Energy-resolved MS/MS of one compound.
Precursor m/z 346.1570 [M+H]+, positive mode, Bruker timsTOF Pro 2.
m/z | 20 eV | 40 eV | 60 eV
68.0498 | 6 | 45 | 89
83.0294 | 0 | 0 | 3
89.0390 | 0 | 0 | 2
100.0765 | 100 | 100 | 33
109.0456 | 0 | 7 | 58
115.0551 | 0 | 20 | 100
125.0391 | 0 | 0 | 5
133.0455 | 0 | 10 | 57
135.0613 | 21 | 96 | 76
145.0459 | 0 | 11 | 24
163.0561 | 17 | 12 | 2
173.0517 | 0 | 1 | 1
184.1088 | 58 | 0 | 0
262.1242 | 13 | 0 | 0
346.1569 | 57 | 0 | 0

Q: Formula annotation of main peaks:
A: 262.1242 C15H17FNO2+; 163.0561 C10H8FO+; 145.0459 C10H6F+; 135.0613 C9H8F+; 133.0455 C9H6F+; 109.0456 C7H6F+; 100.0765 C5H10NO+; 68.0498 C4H6N+
Q: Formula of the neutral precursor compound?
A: C18H20FN3O3
Q: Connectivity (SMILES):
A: COC1CC(c2nc(C)no2)N(C(=O)CC=Cc2ccccc2F)C1
